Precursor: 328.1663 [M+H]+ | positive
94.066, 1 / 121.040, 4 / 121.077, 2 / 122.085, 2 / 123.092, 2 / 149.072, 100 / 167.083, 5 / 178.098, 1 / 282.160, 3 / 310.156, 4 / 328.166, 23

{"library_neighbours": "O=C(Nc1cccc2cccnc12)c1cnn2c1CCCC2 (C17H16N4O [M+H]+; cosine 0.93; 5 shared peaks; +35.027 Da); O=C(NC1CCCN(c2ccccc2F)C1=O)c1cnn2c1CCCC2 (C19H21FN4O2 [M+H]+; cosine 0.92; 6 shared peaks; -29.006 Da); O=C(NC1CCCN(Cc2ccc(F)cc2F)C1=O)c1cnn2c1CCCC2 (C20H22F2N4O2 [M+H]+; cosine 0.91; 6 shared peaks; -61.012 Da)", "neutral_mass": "327.1583", "candidate_formulas": "C18H21N3O3 (+2.2 ppm), C18H24ClF2N (+7.6 ppm), C15H25N3O3S (-8.1 ppm), C11H26N3O6P (+9.5 ppm), C16H20F3N3O (+9.7 ppm); 36 CHNOPSFCl formulas within 10 ppm", "formula": "C18H21N3O3", "smiles": "CC(CNC(=O)c1cnn2c1CCCC2)(C(=O)O)c1ccccc1", "instrument": "Bruker timsTOF Pro 2", "collision_energy": "20/40/60 eV combined", "ccs": "177.8"}
